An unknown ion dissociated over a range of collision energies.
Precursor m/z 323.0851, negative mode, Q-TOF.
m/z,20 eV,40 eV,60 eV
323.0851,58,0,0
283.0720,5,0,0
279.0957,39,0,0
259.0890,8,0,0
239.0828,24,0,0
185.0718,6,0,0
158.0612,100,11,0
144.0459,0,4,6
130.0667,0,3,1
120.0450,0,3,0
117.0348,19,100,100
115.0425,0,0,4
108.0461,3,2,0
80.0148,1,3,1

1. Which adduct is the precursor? [M-H]-
2. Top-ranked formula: C15H14F2N2O4
3. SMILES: Cc1nc(-c2ccccc2)oc1C(=O)NC(CC(F)F)C(=O)O
